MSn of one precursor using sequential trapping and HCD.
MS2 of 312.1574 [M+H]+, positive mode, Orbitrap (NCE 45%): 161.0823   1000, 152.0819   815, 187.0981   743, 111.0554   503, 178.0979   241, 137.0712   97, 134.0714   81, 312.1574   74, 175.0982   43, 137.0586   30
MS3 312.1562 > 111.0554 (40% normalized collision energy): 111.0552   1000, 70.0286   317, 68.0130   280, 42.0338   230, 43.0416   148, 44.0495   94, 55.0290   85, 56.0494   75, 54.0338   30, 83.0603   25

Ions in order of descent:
C15H18N7O+ -(C10H11N5)-> C5H7N2O+
Formula: C15H17N7O
Smiles: COc1cc(N2CCN(c3ccn4nccc4n3)CC2)ncn1
